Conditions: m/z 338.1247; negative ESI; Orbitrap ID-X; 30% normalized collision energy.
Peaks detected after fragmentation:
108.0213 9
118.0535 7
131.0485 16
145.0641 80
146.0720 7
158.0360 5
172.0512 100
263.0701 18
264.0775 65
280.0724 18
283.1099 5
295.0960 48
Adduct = [M-H]-
Neutral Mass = 339.1331
Precursor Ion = C17H16N5O3-
Formula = C17H17N5O3
Rdbe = 12
Smiles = COc1cccc(C(=O)Nc2ccc(C)c(-n3cnnn3)c2)c1OC
